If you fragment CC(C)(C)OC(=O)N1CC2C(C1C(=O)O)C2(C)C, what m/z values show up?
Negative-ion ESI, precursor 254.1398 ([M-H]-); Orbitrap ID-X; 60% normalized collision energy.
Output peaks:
57.034 <100> [C3H5O-] 154.086 <55> 73.065 <30> [C4H9O-] 108.081 <16> 92.050 <10> [C6H6N-] 41.998 <6> [CNO-] 80.050 <6> [C5H6N-] 41.003 <4> [C2HO-]
